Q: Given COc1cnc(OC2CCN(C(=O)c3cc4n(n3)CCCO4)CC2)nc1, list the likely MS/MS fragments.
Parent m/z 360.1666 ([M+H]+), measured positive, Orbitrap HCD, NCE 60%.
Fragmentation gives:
127.0498 5 C5H7N2O2+
151.0498 60 C7H7N2O2+
169.0605 100
